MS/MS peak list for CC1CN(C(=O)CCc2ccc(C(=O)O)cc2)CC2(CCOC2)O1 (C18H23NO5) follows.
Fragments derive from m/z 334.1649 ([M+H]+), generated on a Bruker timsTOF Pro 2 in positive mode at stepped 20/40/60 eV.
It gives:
# mz|Abund|ion
83.0495|1.000|C5H7O+
88.0761|0.189|C4H10NO+
105.0707|0.266|C8H9+
131.0503|0.320|C9H7O+
149.0605|0.274|C9H9O2+
158.1184|0.268|C8H16NO2+
316.1545|0.630|C18H22NO4+
334.1650|0.424|C18H24NO5+
Collision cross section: 181.4
